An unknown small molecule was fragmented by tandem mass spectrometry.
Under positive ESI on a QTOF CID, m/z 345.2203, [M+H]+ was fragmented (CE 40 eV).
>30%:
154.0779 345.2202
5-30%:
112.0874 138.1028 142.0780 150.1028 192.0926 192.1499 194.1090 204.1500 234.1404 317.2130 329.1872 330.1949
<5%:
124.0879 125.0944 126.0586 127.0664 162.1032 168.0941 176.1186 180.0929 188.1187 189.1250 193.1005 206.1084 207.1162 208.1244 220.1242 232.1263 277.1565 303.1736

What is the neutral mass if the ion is [M+H]+? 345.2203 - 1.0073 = 344.2130 Da.
Candidates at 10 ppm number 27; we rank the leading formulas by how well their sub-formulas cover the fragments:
C18H25FN6 +1.6 ppm, 100%
C15H26F2N6O -1.7 ppm, 95%
C25H28O -2.9 ppm, 94%
We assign C18H25FN6, which fits the MS/MS peaks best (+1.6 ppm; RDBE = 9).
Which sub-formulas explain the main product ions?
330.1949 C17H23FN6+, loss of a methyl radical (CH3)
329.1872 C17H22FN6+, loss of CH4
234.1404 C13H17FN3+, loss of C5H9N3
204.1500 C12H18N3+, loss of C6H8FN3
192.1499 C11H18N3+, loss of C7H8FN3
154.0779 C7H9FN3+, loss of C11H17N3
150.1028 C8H12N3+, loss of C10H14FN3
142.0780 C6H9FN3+, loss of C12H17N3
138.1028 C7H12N3+, loss of C11H14FN3
Fragment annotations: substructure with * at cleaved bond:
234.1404 *C1CN(c2ncnc(CC)c2F)CC1C1CC1
204.1500 *CC(c1nc(C(C)C)n[nH]1)C(C*)C1CC1
142.0780 *N(*)c1ncnc(CC)c1F
138.1028 *CC(*)c1nc(C(C)C)n[nH]1
We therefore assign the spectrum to CCc1ncnc(N2CC(c3nc(C(C)C)n[nH]3)C(C3CC3)C2)c1F, a compound of formula C18H25FN6.
Stereo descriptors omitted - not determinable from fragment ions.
